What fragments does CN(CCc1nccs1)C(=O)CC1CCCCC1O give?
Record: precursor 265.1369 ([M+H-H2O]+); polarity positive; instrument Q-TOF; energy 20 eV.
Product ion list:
# INTENSE, above 30% of base peak
112.022, 154.123, 265.137
# MODERATE, 5-30%
100.022, 123.080, 143.064
# FAINT, below 5%
95.086, 169.043
CCS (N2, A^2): 156.5
